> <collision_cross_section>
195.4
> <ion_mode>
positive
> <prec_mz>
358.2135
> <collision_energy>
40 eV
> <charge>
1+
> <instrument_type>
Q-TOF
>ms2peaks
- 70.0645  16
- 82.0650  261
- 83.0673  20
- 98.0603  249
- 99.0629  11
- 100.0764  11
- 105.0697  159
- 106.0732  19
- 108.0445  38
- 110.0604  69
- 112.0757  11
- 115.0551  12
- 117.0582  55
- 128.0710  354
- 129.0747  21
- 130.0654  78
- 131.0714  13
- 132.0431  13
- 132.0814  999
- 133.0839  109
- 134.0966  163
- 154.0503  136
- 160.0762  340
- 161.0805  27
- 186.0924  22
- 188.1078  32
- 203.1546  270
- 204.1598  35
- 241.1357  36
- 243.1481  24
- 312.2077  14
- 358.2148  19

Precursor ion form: [M+H]+. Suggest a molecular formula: C20H27N3O3. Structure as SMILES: O=C(O)C1CCC(C(=O)N2CCc3c(CN4CCCC4)cccc32)CN1.
